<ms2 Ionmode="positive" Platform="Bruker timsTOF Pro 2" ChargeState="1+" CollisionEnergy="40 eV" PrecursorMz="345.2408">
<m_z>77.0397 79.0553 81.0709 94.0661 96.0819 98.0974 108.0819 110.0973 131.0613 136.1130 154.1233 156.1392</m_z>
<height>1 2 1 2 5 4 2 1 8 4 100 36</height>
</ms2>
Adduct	[M+H]+
Formula	C18H28N6O
Fragments	156.1392 C9H18NO+; 154.1233 C9H16NO+; 136.1130 C9H14N+; 98.0974 C6H12N+; 96.0819 C6H10N+
Groups	alcohol; tertiary amine; benzene ring; piperidine
Smiles	C1CC(CN(C)Cc2nnnn2-c2ccccc2)CCN1CC(C)O
